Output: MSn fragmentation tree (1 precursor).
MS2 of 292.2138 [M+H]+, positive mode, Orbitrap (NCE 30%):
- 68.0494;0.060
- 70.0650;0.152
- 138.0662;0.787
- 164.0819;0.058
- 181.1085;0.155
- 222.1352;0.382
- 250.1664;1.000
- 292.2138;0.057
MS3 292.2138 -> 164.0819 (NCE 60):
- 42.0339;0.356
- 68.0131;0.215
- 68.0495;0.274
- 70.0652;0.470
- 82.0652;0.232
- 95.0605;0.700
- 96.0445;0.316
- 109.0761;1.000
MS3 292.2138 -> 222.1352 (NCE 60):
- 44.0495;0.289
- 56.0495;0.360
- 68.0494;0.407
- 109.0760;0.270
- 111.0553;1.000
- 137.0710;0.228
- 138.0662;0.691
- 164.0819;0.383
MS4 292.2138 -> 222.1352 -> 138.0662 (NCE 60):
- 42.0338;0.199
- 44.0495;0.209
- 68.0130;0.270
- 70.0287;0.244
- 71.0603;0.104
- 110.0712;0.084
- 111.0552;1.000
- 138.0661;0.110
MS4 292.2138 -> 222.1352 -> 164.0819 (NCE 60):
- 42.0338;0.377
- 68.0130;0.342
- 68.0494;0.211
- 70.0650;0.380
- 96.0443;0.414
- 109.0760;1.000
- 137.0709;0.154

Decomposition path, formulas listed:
C15H26N5O+ -(C7H16N2)-> C8H10N3O+
C15H26N5O+ -(C5H10)-> C10H16N5O+ -(C4H8N2)-> C6H8N3O+
C15H26N5O+ -(C5H10)-> C10H16N5O+ -(C2H6N2)-> C8H10N3O+
formula	C15H25N5O
smiles	CC(C)Oc1cc(N2CCN(C3CCNC3)CC2)ncn1
